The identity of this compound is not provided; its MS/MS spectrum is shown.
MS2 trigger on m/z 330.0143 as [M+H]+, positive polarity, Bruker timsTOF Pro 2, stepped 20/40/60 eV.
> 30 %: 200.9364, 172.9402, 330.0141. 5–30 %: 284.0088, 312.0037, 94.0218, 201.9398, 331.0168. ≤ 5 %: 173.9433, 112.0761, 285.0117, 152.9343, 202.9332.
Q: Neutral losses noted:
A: CH2O2 (formic acid (or H2O + CO)) to 284.0088
Q: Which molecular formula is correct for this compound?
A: C13H13BrFNO3
Q: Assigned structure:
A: O=C(O)C1CCN(C(=O)c2cc(F)cc(Br)c2)CC1
